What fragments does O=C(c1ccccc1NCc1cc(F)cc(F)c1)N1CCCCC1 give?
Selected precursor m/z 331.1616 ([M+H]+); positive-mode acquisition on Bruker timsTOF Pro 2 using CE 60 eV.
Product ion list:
DOMINANT (over 30%): 77.039, 127.036
INTERMEDIATE (5 to 30%): 104.050, 113.021, 119.037, 132.045, 141.016, 198.072, 201.052, 216.062, 229.070
CCS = 172.6
